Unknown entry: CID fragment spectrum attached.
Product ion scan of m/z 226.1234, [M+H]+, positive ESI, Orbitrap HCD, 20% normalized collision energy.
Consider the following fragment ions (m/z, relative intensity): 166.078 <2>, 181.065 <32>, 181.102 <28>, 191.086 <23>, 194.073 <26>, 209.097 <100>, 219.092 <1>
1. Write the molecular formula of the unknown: C15H15NO
2. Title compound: OG-L002
3. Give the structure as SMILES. NC1CC1c1ccc(-c2cccc(O)c2)cc1
